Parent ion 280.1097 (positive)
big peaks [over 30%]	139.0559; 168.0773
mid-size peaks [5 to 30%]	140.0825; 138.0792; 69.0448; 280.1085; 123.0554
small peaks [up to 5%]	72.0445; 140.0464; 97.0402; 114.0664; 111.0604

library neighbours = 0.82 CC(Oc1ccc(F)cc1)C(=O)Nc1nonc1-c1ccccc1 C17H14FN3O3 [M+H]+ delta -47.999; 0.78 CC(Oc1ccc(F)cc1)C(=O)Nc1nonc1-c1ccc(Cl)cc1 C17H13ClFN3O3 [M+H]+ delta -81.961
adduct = [M+H]+
formula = C13H14FN3O3
fragments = 139.0559 C8H8FO+; 72.0445 C3H6NO+; 69.0448 C3H5N2+
smiles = CCc1nonc1NC(=O)C(C)Oc1ccccc1F
instrument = Bruker timsTOF Pro 2
collision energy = 20 eV
ccs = 158.0
